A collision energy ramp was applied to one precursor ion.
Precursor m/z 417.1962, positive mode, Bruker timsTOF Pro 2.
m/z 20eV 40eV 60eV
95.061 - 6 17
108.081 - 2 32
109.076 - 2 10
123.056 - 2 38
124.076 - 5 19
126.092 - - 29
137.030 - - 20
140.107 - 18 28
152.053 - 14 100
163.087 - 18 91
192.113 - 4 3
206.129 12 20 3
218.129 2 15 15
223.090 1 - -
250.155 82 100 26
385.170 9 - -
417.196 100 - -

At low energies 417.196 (C21H29N4O3S+) dominates the spectrum; 152.053 (C8H10NS+) does so at high energies.
What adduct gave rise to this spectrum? [M+H]+
What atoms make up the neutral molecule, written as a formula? C21H28N4O3S
Structure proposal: c1(C2(OC)CCN(C(C)C(=O)Nc3cccc(SC)c3)CC2)nc(C2CC2)no1
What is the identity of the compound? 2-[4-(3-cyclopropyl-1,2,4-oxadiazol-5-yl)-4-methoxypiperidin-1-yl]-N-[3-(methylsulfanyl)phenyl]propanamide
